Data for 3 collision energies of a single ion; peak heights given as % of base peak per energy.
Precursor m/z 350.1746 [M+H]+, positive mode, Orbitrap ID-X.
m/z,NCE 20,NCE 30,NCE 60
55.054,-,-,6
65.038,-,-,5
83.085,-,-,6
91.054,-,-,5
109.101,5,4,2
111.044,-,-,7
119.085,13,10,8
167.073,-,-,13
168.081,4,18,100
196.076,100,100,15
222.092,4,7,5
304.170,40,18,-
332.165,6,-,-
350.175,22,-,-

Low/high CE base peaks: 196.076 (C13H10NO+) / 168.081 (C12H10N+).
FORMULA: C22H23NO3
SMILES: CC12CCC(C(=O)N(c3ccccc3)c3ccccc3)(OC1=O)C2(C)C
